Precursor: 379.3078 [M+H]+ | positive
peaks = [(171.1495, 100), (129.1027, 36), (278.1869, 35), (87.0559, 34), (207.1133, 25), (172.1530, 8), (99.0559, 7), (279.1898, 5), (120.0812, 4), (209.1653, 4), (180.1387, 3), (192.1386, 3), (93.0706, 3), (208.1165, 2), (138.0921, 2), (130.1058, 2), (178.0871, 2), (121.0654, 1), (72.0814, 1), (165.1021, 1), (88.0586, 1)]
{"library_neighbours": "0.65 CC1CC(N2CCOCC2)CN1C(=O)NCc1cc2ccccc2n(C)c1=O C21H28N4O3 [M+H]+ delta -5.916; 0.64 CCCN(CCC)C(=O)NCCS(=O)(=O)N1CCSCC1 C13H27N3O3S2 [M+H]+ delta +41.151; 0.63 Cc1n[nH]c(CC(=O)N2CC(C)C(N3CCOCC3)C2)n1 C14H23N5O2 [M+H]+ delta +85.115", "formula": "C21H38N4O2", "fragments": "278.1869 C15H24N3O2+; 207.1133 C11H15N2O2+; 171.1495 C9H19N2O+; 129.1027 C6H13N2O+; 87.0559 C3H7N2O+", "smiles": "CC(C)N(CCNC(=O)N1CCC2(CC1)CC2C(=O)N(C)C1CC1)C(C)C", "name": "N6-{2-[bis(propan-2-yl)amino]ethyl}-N1-cyclopropyl-N1-methyl-6-azaspiro[2.5]octane-1,6-dicarboxamide", "instrument": "Bruker timsTOF Pro 2", "collision_energy": "40 eV", "ccs": "200.8"}
